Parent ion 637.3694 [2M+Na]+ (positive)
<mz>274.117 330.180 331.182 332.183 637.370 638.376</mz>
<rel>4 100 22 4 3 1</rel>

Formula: C16H25N3O3
Smiles: COC(=O)C(C)(C)NC(=O)c1cc(C2CC2)n(C(C)(C)C)n1
Instrument: Bruker timsTOF Pro 2
Collision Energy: stepped 20/40/60 eV
Ccs: 266.1
